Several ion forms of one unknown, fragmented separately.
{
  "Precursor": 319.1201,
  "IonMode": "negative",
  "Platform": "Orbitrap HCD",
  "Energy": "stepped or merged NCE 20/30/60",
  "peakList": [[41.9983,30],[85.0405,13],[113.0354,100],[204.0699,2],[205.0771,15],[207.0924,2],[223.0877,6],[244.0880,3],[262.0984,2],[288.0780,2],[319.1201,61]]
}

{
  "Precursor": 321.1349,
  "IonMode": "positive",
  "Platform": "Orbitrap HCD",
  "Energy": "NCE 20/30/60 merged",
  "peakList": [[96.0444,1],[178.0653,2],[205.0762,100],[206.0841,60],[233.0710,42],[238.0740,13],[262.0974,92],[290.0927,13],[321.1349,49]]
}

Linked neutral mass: 320.1274 from 319.1201 as [M-H]-; 320.1276 from 321.1349 as [M+H]+
- State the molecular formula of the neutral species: C18H16N4O2
- Assign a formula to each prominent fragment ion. from the [M-H]- precursor, 205.0771 C14H9N2-; 113.0354 C4H5N2O2-; 85.0405 C3H5N2O-; 41.9983 CNO-
- Proposed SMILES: CNC(=O)CNC(=O)c1cc(-c2ccccn2)nc2ccccc12
